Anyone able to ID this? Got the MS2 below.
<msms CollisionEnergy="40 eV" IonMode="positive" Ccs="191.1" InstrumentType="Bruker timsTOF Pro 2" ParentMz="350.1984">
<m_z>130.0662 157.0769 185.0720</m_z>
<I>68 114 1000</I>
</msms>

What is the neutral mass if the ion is [M+H]+? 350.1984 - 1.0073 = 349.1911 Da.
Tolerance 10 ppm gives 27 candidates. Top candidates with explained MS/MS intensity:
C17H24FN5O2 -0.8 ppm, 100%
C18H28N3O2P -2.3 ppm, 100%
C20H23N5O +2.5 ppm, 100%
Parsimony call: C20H23N5O (+2.5 ppm, RDBE 12) beats C17H24FN5O2, which covers the fragments equally but needs more heteroatom kinds.
The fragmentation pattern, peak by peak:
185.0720 C11H9N2O+, loss of C9H15N3
157.0769 C10H9N2+, loss of C10H15N3O
130.0662 C9H8N+, loss of C11H16N4O
With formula C20H23N5O, the structure that explains the spectrum is Cc1cc(C(=O)N2CCC(Cc3ncc[nH]3)CC2)ccc1-n1cccn1.
